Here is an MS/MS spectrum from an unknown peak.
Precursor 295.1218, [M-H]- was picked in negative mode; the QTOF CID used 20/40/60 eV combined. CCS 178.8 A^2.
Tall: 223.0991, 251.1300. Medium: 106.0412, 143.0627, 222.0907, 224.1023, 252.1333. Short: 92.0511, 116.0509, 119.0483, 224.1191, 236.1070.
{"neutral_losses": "CO2 (carbon dioxide) to 251.1300", "formula": "C16H16N4O2", "smiles": "CCn1ncc(-c2nn(-c3ccccc3)cc2C(=O)O)c1C", "name": "1'-ethyl-5'-methyl-1-phenyl-1H,1'H-[3,4'-bipyrazole]-4-carboxylic acid"}
